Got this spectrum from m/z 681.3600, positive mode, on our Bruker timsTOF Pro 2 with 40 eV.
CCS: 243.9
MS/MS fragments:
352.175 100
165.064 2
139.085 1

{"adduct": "[2M+Na]+", "formula": "C17H23N5O2", "rdbe": "9", "groups": "amide; urea; benzene ring; pyrazole", "smiles": "CC(NC(=O)NCc1cccc(-c2cnn(C)c2)c1)C(=O)N(C)C"}
